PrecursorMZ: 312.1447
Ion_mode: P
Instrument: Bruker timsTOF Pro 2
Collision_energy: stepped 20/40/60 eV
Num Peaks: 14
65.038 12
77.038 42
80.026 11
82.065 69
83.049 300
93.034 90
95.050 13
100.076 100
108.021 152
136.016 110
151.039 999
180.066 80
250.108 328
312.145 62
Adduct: [M+H]+
Formula: C15H21NO6
Smiles: COc1cccc(C(=O)NCC2(OCCO)CCOC2)c1O
